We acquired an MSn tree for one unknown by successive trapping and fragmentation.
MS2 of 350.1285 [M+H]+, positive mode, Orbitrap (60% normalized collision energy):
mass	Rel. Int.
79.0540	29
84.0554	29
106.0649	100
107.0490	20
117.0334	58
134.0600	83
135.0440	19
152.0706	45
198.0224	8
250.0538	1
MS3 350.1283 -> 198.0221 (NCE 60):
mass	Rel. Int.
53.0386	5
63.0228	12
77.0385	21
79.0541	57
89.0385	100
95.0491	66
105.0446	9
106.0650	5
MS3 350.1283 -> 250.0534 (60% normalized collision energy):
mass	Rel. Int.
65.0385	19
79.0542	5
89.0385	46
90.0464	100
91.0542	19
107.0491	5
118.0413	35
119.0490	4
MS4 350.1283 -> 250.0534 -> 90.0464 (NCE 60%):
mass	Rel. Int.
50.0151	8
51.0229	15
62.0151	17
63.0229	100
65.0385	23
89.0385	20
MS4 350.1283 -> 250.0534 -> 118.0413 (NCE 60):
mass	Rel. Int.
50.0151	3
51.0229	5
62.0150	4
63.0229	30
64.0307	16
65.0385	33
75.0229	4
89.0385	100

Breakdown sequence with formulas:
C15H20N5O3S+ -(C7H12N4)-> C8H8NO3S+
C15H20N5O3S+ -(C3H8N4)-> C12H12NO3S+ -(C5H6NO3S)-> C7H6+
C15H20N5O3S+ -(C3H8N4)-> C12H12NO3S+ -(C4H6NO2S)-> C8H6O+
Question: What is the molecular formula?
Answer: C15H19N5O3S
Question: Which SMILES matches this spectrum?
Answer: c1nnc(C2CCCN2S(=O)(=O)c2ccc(C)c(C(N)=O)c2)n1C
